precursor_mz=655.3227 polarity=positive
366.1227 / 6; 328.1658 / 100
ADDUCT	[2M+H]+
FORMULA	C18H21N3O3
PRECURSOR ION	C36H43N6O6+
RDBE	10
INSTRUMENT	Bruker timsTOF Pro 2
COLLISION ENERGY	20 eV
CCS	233.8
